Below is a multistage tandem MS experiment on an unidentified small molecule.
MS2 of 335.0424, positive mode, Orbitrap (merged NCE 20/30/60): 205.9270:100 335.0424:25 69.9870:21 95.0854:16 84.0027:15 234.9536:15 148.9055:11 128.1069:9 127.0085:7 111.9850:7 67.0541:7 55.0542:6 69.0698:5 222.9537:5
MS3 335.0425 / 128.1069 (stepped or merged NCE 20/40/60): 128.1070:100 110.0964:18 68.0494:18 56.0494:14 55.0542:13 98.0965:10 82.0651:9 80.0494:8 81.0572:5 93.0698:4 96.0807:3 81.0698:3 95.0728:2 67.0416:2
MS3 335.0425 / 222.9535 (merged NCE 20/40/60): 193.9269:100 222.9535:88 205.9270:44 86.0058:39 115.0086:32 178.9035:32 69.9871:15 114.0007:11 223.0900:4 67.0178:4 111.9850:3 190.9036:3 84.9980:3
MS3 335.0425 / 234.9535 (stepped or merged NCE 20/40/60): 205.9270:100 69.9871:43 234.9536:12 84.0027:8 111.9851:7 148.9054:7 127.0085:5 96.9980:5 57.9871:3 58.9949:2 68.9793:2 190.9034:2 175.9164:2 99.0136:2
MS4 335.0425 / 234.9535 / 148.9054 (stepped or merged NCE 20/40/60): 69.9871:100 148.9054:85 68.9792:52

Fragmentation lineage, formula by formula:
C12H20BrN2O2S+, minus C5H6BrNOS gives C7H14NO+
C12H20BrN2O2S+, minus C7H12O gives C5H8BrN2OS+
C12H20BrN2O2S+, minus C6H12O gives C6H8BrN2OS+
Q: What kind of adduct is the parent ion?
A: [M+H]+
Q: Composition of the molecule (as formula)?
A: C12H19BrN2O2S
Q: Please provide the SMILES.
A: COc1nsc(CNCC(CO)CC2CC2)c1Br
